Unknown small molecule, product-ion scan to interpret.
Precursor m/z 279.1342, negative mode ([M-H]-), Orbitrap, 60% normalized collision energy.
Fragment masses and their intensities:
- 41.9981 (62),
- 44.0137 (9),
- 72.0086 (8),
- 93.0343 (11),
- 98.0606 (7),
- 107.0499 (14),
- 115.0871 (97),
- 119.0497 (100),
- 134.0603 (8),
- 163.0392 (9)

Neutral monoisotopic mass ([M-H]-): 279.1342 + 1.0073 = 280.1415 Da
Filtering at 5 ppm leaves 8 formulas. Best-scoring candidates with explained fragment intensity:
C8H21N6O3P +0.7 ppm, 67%
C12H22F2N2OS -2.2 ppm, 64%
C14H20N2O4 -3.0 ppm, 100%
Best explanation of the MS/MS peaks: C14H20N2O4 (-3.0 ppm, RDBE 6).
Assigned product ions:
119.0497 C8H7O-, loss of C6H12N2O3
115.0871 C5H11N2O-, loss of C9H8O3
107.0499 C7H7O-, loss of C7H12N2O3
93.0343 C6H5O-, loss of C8H14N2O3
41.9981 CNO-, loss of C13H19NO3; cyanate
Which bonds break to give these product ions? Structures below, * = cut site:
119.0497 *C(*)Cc1ccc(O)cc1
115.0871 *NC(=O)C(N)C(C)C
107.0499 *Cc1ccc(O)cc1
93.0343 *c1ccc(O)cc1
On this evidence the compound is Val-Tyr (C14H20N2O4), SMILES CC(C)C(N)C(=O)NC(Cc1ccc(O)cc1)C(=O)O.
Structural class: Carboxylic acids and derivatives / Amino acids, peptides, and analogues
